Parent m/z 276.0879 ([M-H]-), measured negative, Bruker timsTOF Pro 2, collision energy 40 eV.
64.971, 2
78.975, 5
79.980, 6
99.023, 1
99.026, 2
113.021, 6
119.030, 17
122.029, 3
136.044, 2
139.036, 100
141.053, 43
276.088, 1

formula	C12H17F2NO2S
fragments	141.053 C8H7F2-; 139.036 C8H5F2-; 119.030 C8H4F-
rdbe	4
smiles	C(CC)S(=O)(=O)NCC(C)c1ccc(F)c(F)c1
